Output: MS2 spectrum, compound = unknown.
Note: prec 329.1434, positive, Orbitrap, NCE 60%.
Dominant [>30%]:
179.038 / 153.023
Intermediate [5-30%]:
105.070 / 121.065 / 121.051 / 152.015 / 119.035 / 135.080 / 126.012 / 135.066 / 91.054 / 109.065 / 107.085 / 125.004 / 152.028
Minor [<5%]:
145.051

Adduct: [M+H]+
Fragments: 179.038 C7H7N4S+, 153.023 C5H5N4S+, 152.015 C5H4N4S+, 135.080 C9H11O+, 121.065 C8H9O+, 121.051 C5H5N4+, 119.035 C5H3N4+, 105.070 C8H9+
Diagnostic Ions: 91.054 = benzyl/tropylium
Formula: C17H20N4OS
Rdbe: 10
Smiles: CC(C)c1ccc(C)cc1OCCSc1ncnc2nc[nH]c12
